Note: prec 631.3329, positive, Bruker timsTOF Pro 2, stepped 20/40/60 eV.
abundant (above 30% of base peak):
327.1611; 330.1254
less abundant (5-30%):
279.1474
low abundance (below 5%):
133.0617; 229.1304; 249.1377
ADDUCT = [2M+Na]+
FORMULA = C13H22F2N4O2
SMILES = C(CC)(CC)CN(CC)C(=O)c1cn(C(F)(F)CO)nn1
